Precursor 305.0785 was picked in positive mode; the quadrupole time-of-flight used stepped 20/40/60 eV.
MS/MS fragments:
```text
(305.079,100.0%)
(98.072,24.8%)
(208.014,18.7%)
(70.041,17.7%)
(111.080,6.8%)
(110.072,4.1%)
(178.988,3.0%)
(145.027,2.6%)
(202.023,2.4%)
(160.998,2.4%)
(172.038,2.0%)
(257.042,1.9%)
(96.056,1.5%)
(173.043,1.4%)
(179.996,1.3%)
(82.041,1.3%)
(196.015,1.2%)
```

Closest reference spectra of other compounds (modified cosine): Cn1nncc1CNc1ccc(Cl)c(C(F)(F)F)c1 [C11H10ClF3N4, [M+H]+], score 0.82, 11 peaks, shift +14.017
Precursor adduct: [M+H]+
Possible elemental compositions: C12H9FN6O3 (-2.6 ppm), C12H12ClF3N4 (+3.2 ppm), C20H13FS (-3.2 ppm), C20H10F2O (+4.1 ppm); 67 CHNOPSFCl formulas within 10 ppm
Formula: C12H12ClF3N4
Which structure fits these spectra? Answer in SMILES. CCn1nncc1CNc1ccc(Cl)c(C(F)(F)F)c1
State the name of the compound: 4-chloro-N-[(1-ethyl-1H-1,2,3-triazol-5-yl)methyl]-3-(trifluoromethyl)aniline
